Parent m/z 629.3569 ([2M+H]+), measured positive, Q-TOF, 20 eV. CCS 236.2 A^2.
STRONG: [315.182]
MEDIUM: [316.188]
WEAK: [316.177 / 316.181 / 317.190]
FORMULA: C17H22N4O2
FRAGMENTS: 315.182 C17H23N4O2+
